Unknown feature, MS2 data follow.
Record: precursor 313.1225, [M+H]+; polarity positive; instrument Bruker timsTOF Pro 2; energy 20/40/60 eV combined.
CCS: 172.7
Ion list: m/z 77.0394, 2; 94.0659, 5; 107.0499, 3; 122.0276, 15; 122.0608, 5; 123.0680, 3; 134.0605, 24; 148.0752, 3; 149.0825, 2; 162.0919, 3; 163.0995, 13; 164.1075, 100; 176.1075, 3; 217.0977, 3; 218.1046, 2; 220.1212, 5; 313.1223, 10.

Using [M+H]+, the arithmetic 313.1225 - 1.0073 gives 312.1152 Da for M.
Mass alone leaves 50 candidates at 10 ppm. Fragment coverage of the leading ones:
C13H18FN4O2P +0.3 ppm, 100%
C14H18ClFN4O -0.3 ppm, 100%
C12H14F2N6O2 +1.9 ppm, 100%
C14H20N2O4S +2.7 ppm, 100%
C15H13FN6O +5.6 ppm, 100%
Fragments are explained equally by C14H20N2O4S and C12H14F2N6O2; identified formula C14H20N2O4S (+2.7 ppm, RDBE 6).
With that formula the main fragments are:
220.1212 C12H16N2O2+, loss of C2H5O2S
164.1075 C10H14NO+, loss of C4H7NO3S
163.0995 C10H13NO+, loss of C4H8NO3S
134.0605 C8H8NO+, loss of C6H13NO3S
122.0608 C7H8NO+, loss of C7H13NO3S
122.0276 C3H8NO2S+, loss of C11H13NO2
94.0659 C6H8N+, loss of C8H13NO4S
Fragment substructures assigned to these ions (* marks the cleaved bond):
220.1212 *NCC(=O)N1CC(C)Oc2cc(C)ccc21
164.1075 *N1CC(C)Oc2cc(C)ccc21
163.0995 *N1CC(C)Oc2cc(C)ccc21
122.0276 *CNS(=O)(=O)CC
With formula C14H20N2O4S, the structure that explains the spectrum is CCS(=O)(=O)NCC(=O)N1CC(C)Oc2cc(C)ccc21.
